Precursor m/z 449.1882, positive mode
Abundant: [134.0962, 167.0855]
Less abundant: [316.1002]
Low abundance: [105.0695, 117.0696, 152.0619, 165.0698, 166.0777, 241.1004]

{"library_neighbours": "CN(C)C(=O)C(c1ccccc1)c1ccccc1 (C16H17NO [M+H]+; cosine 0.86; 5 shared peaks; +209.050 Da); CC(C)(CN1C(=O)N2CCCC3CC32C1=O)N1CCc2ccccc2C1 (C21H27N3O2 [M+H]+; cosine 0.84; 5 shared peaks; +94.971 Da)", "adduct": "[M+H]+", "neutral_mass": "448.1821", "formula": "C26H28N2O3S", "smiles": "O=C(CC(c1ccccc1)c1ccccc1)NCCS(=O)(=O)N1CCc2ccccc2C1", "instrument": "Orbitrap ID-X", "collision_energy": "NCE 15/20/60 merged"}
